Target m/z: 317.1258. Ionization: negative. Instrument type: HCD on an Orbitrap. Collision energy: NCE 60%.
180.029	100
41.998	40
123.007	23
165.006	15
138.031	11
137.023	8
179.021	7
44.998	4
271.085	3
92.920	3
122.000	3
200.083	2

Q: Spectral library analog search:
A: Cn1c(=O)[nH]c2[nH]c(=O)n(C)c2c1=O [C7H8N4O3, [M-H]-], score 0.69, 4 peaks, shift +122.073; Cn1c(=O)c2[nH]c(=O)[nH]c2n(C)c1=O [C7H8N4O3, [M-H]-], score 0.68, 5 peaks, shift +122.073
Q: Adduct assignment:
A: [M-H]-
Q: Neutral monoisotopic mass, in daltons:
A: 318.1328
Q: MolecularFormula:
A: C15H18N4O4
Q: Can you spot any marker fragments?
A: 41.998 = cyanate
Q: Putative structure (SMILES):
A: CCOC(=O)N(C)c1c(N)n(Cc2ccccc2)c(=O)[nH]c1=O
